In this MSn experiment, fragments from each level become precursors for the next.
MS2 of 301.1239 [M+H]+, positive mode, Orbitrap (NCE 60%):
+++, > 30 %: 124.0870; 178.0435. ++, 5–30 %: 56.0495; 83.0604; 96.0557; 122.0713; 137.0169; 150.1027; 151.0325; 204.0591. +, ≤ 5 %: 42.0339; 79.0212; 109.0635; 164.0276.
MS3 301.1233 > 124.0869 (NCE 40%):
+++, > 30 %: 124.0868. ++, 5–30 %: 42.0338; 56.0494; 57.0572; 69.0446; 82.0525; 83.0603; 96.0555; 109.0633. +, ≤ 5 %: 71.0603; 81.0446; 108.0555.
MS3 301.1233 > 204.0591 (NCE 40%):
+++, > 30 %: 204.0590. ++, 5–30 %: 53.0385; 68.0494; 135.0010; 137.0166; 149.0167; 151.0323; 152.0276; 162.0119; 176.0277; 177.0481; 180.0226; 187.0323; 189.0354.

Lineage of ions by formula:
C14H17N6S+ -(C8H7N3S)-> C6H10N3+
C14H17N6S+ -(C4H7N3)-> C10H10N3S+
Q: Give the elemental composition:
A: C14H16N6S
Q: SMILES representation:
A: c1(N2CCN(c3nc4cnccc4s3)CC2)nccn1C
